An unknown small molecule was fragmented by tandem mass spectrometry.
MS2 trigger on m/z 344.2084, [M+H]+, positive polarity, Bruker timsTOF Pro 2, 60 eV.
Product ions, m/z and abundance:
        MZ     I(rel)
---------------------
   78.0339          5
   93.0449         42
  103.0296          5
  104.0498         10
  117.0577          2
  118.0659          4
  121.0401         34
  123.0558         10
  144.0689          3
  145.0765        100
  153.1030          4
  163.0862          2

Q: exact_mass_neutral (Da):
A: 343.2008
Q: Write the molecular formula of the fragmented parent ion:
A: C18H26N5O2+
Q: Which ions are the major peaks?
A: 145.0765 C9H9N2+, 121.0401 C6H5N2O+, 93.0449 C5H5N2+
Q: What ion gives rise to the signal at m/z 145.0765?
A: C9H9N2+
Q: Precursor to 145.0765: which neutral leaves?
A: C9H17N3O2
Q: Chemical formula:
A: C18H25N5O2
Q: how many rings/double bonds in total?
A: 9
Q: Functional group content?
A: amide, alcohol, aniline nitrogen, pyridine, pyrrolidine, pyrazole
Q: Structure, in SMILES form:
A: CC(C)Nc1ncccc1C(=O)N1CC(CO)C(c2cnn(C)c2)C1
